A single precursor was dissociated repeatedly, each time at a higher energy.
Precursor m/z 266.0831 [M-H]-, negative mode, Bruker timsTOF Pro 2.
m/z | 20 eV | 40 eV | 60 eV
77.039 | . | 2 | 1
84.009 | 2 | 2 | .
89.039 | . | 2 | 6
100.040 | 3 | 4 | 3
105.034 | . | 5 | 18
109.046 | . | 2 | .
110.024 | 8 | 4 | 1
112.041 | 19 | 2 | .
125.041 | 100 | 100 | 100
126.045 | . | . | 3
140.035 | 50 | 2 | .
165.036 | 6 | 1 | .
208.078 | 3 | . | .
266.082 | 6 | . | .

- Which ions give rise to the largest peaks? 140.035 C6H6NO3-, 125.041 C7H6FO-, 105.034 C7H5O-
- Elemental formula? C13H14FNO4
- Structural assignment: Cc1ccc(F)c(OCC(=O)NC2(C(=O)O)CC2)c1
